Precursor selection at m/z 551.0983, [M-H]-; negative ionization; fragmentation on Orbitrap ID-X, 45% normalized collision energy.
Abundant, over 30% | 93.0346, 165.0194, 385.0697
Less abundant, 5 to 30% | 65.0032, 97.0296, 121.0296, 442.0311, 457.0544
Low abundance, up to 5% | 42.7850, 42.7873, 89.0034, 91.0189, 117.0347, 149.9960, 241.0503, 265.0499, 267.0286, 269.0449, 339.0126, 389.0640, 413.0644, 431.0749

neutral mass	552.1056
candidate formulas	C31H20O10 (-0.1 ppm), C23H21F5O10 (+0.2 ppm), C21H17F4N8O4P (+1.7 ppm), C19H29Cl2F6O5P (+4.0 ppm); 395 CHNOPSFCl formulas within 5 ppm
formula	C31H20O10
fragments	457.0544 C25H13O9-; 442.0311 C24H10O9-; 93.0346 C6H5O-
rdbe	22
class	Phenylpropanoids and polyketides > Flavonoids > Biflavonoids and polyflavonoids
groups	phenol; methoxy; benzene ring
smiles	COc1cc(O)c2c(=O)c(-c3c(O)cc(O)c4c(=O)cc(-c5ccc(O)cc5)oc34)c(-c3ccc(O)cc3)oc2c1
